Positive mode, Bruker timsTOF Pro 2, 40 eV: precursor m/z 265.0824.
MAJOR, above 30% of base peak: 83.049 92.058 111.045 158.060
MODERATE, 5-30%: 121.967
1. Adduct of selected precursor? [M+H]+
2. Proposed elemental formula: C12H12N2O5
3. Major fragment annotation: 111.045 C6H7O2+; 83.049 C5H7O+
4. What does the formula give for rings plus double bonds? 8
5. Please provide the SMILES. Cc1cc(C(=O)NCc2cc(C)c(C(=O)O)o2)no1
